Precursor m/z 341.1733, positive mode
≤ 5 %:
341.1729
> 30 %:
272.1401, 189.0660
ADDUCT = [M+H]+
FORMULA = C17H20N6O2
SMILES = C1(=O)NCCN1c1ccc(C(=O)N2CCCC2Cn2ccnn2)cc1
INSTRUMENT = Bruker timsTOF Pro 2
COLLISION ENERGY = 20 eV
CCS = 174.3
